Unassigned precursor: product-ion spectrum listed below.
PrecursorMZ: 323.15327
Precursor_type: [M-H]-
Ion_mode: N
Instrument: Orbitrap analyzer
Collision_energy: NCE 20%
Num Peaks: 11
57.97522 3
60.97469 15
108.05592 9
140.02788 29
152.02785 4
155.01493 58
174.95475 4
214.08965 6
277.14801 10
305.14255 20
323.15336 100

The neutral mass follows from [M-H]- as 323.15327 + 1.0073 = 324.1605 Da.
At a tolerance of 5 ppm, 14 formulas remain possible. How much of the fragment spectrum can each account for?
C12H22F2N4O4 -1.1 ppm, 58%
C13H26FN2O4P -2.7 ppm, 77%
C14H26ClFN2O3 -3.2 ppm, 77%
C15H24N4O2S -4.5 ppm, 97%
Evidence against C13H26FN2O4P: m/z 60.97469 is matched only by CHOS- from C15H24N4O2S.
Most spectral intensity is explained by C15H24N4O2S; it sits at -4.5 ppm with RDBE 6.
The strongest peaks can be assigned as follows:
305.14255 C15H21N4OS-, loss of water (H2O)
277.14801 C14H21N4S-, loss of CH2O2
214.08965 C10H16NO2S-, loss of C5H7N3
152.02785 C6H6N3S-, loss of C9H17NO2
140.02788 C5H6N3S-, loss of C10H17NO2
108.05592 C5H6N3-, loss of C10H17NO2S
60.97469 CHOS-, loss of C14H22N4O
Assigned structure CC1CCCC(NC(=O)C[S+]([O-])c2n[nH]c(C3CC3)n2)C1C; molecular formula C15H24N4O2S.
